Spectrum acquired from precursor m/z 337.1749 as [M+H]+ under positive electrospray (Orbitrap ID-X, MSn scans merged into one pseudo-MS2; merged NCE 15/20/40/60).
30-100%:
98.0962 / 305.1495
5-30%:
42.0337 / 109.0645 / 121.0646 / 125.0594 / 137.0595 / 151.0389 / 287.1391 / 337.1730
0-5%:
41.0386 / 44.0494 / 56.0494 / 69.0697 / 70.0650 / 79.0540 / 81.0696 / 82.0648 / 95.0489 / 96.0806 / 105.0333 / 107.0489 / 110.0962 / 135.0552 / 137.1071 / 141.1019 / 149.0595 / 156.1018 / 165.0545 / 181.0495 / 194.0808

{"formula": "C17H24N2O5", "fragments": "305.1495 C16H21N2O4+, 287.1391 C16H19N2O3+, 137.0595 C8H9O2+, 125.0594 C7H9O2+, 98.0962 C6H12N+", "neutral_losses": "CH4O (methanol) to 305.1495", "smiles": "COC(=O)N1CCC(CNC(=O)COc2cccc(OC)c2)CC1", "name": "methyl 4-((2-(3-methoxyphenoxy)acetamido)methyl)piperidine-1-carboxylate"}
